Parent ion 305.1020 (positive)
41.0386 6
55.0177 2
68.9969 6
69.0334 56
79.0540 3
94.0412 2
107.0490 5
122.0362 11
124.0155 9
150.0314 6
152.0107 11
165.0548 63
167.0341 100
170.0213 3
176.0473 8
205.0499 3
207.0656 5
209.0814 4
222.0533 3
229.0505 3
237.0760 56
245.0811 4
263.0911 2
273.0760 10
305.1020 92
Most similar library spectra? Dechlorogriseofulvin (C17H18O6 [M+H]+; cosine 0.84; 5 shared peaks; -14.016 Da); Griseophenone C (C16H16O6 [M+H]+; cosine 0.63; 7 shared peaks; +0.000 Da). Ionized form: [M+H]+. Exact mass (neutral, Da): 304.0947. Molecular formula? C16H16O6. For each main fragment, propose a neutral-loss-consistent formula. 273.0760 C15H13O5+, 237.0760 C12H13O5+, 167.0341 C8H7O4+, 165.0548 C9H9O3+, 152.0107 C7H4O4+, 124.0155 C6H4O3+, 122.0362 C7H6O2+, 69.0334 C4H5O+. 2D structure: COC1=CC(=O)CC(C)C12Oc1cc(OC)cc(O)c1C2=O. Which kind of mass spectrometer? Orbitrap ID-X. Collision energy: NCE 20/30/60 merged.
